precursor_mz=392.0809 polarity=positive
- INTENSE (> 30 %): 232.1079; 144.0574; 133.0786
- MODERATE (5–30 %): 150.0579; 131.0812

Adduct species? [M+H]+. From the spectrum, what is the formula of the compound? C18H18ClN3O3S. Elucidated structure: NS(=O)(=O)N1CCc2ccc(NC(=O)C3CC3c3cccc(Cl)c3)cc21. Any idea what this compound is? rac-(1R,2R)-2-(3-chlorophenyl)-N-(1-sulfamoyl-2,3-dihydro-1H-indol-6-yl)cyclopropane-1-carboxamide. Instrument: Bruker timsTOF Pro 2. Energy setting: 40 eV. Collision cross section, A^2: 213.8.
